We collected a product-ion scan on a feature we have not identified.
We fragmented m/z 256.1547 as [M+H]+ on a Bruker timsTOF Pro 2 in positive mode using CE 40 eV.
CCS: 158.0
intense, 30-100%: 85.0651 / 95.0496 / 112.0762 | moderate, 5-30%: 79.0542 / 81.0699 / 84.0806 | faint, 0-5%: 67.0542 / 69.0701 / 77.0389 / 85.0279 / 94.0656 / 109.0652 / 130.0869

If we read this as [M+H]+, the neutral should be 256.1547 - 1.0073 = 255.1474 Da.
formula_candidates=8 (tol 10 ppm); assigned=C13H21NO4; error=+1.4 ppm; rdbe=4
Can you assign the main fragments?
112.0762 C6H10NO+, loss of C7H12O3
95.0496 C6H7O+, loss of C7H15NO3
85.0651 C5H9O+, loss of C8H13NO3
84.0806 C5H10N+, loss of C8H12O4
81.0699 C6H9+, loss of C7H13NO4
Assign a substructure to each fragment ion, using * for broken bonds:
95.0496 *C(=O)C1CCCC1*
85.0651 *C1CCCCO1
84.0806 *NC1CCCC1*
The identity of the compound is O=C(CC1CCCCO1)NC1CCCC1C(=O)O, formula C13H21NO4.
Configuration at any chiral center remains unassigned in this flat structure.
